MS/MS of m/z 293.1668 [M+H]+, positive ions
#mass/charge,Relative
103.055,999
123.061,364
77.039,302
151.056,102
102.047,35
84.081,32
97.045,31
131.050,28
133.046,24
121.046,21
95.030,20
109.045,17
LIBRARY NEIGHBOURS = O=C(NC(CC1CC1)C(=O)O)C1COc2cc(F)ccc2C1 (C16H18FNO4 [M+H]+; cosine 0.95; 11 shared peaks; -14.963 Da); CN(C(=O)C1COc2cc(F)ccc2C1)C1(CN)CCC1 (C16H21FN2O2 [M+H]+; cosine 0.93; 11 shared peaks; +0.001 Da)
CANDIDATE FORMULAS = C17H25O2P (+1.1 ppm), C16H21FN2O2 (+2.8 ppm), C14H26FO3P (-2.9 ppm), C9H18F2N8O (+8.1 ppm), C11H24N4O3S (+8.9 ppm); 15 CHNOPSFCl formulas within 10 ppm
FORMULA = C16H21FN2O2
PRECURSOR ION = C16H22FN2O2+
GROUPS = amide, primary amine, benzene ring, aryl fluoride
SMILES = NC1CCC(CC(=O)NC2CCOc3c(F)cccc32)C1
INSTRUMENT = Bruker timsTOF Pro 2
COLLISION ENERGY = 60 eV
CCS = 171.0
